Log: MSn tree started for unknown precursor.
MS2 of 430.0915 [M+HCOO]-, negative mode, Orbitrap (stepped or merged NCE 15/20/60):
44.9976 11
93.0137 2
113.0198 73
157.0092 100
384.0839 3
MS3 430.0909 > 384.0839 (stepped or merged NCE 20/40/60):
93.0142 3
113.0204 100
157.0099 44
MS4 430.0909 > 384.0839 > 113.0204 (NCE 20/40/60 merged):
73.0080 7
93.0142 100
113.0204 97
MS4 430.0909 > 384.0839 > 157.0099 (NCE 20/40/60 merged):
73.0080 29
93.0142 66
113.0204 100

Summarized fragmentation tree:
C19H16F4NO6- -(CH2O2)-> C18H14F4NO4- -(C12H11F2NO4)-> C6H3F2-
C19H16F4NO6- -(CH2O2)-> C18H14F4NO4- -(C8H12F3NO3)-> C10H2FO-
FORMULA: C18H15F4NO4
SMILES: O=C(NCCOCCOC(=O)c1ccc(F)c(F)c1)c1ccc(F)c(F)c1
